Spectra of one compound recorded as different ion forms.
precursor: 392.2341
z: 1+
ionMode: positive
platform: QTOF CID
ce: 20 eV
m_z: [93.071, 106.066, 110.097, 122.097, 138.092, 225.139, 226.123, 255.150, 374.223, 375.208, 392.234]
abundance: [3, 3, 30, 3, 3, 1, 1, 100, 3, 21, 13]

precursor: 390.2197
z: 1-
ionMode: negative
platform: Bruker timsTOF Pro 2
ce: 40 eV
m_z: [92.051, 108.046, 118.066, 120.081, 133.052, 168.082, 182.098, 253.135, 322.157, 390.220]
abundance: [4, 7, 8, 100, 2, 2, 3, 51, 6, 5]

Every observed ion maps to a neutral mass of 391.2268 from 392.2341 as [M+H]+; 391.2270 from 390.2197 as [M-H]-.
Formula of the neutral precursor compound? C24H29N3O2
MS2 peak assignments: from the [M-H]- precursor, 322.157 C19H20N3O2-, 253.135 C16H17N2O-, 120.081 C8H10N-, 118.066 C8H8N-, 108.046 C6H6NO-
What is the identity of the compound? 2-amino-N-(4-{[ethyl(phenyl)carbamoyl]methyl}phenyl)spiro[3.3]heptane-2-carboxamide
Suggested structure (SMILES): CCN(C(=O)Cc1ccc(NC(=O)C2(N)CC3(CCC3)C2)cc1)c1ccccc1
